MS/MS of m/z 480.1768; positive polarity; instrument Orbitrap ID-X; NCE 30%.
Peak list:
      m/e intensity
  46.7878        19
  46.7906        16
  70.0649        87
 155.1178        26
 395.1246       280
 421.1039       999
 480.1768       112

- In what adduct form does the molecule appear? [M+H]+
- Exact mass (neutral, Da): 479.1700
- Any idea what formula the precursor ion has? C23H26ClF3N5O+
- Identify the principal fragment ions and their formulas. 421.1039 C20H17ClF3N4O+, 395.1246 C19H19ClF3N4+, 70.0649 C4H8N+
- Which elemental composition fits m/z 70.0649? C4H8N+
- Precursor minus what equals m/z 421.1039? C3H9N
- Can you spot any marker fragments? 70.0649 = pyrrolinium (proline/pyrrolidine immonium)
- Which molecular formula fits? C23H25ClF3N5O
- What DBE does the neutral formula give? 12
- Functional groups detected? aniline nitrogen, urea, benzene ring, pyrrolidine, aryl fluoride, aryl chloride
- In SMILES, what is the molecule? CC(C)NC(=O)N1CCC(N=C2Nc3cc(F)ccc3N(CC(F)F)c3ccc(Cl)cc32)C1
- Name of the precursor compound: NVS-PAK1-1
